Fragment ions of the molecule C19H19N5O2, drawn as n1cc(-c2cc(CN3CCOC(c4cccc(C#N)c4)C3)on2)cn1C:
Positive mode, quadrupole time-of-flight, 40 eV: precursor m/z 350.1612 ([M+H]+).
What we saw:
(171.0925, 100%) "C11H11N2+"
(201.1030, 95%) "C12H13N2O+"
(130.0661, 20%) "C9H8N+"
(116.0503, 15%) "C8H6N+"
(143.0619, 13%) "C9H7N2+"
(157.0767, 11%) "C10H9N2+"
(162.0668, 10%) "C8H8N3O+"
(134.0721, 9%) "C7H8N3+"
(155.0616, 7%) "C10H7N2+"
(156.0694, 7%) "C10H8N2+"
(142.0659, 6%) "C10H8N+"
(144.0814, 5%) "C10H10N+"
(103.0550, 5%) "C8H7+"
(154.0658, 5%) "C11H8N+"
(108.0563, 4%) "C5H6N3+"
(109.0403, 4%) "C5H5N2O+"
(183.0930, 3%) "C12H11N2+"
(169.0764, 2%) "C11H9N2+"
Collision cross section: 197.4
